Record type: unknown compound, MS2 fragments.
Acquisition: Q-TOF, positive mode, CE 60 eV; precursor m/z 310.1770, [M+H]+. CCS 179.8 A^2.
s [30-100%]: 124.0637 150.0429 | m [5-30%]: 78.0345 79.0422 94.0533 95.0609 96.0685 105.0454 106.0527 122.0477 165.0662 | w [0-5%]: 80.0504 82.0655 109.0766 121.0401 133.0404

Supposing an [M+H]+ ion, M works out to 310.1770 - 1.0073 = 309.1697 Da.
Only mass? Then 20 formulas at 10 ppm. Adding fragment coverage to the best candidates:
C15H23N3O4 +2.8 ppm, 100%
C9H24N7O3P +6.1 ppm, 76%
C10H21F2N7O2 -8.9 ppm, 82%
We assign C15H23N3O4, which fits the MS/MS peaks best (+2.8 ppm; RDBE = 6).
Explained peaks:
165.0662 C8H9N2O2+, loss of C7H15NO2
150.0429 C7H6N2O2+, loss of C8H18NO2
124.0637 C6H8N2O+, loss of C9H16NO3
106.0527 C6H6N2+, loss of C9H18NO4
105.0454 C6H5N2+, loss of C9H19NO4
96.0685 C5H8N2+, loss of C10H16NO4
95.0609 C5H7N2+, loss of C10H17NO4
Confirmed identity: 3-[(3-ethoxy-1-hydroxycyclobutyl)methyl]-1-(2-methoxy-5-methylpyridin-3-yl)urea, C15H23N3O4, CCOC1CC(O)(CNC(=O)Nc2cc(C)cnc2OC)C1
